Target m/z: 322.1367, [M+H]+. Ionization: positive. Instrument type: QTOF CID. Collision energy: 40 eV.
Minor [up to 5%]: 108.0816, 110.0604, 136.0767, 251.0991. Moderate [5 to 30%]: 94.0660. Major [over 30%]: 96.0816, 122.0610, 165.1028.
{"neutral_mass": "321.1289", "formula": "C16H17F2N3O2", "fragments": "96.0816 C6H10N+", "smiles": "O=C(CN1CCC(c2ncco2)CC1)Nc1cc(F)cc(F)c1", "name": "N-(3,5-difluorophenyl)-2-[4-(1,3-oxazol-2-yl)piperidin-1-yl]acetamide"}
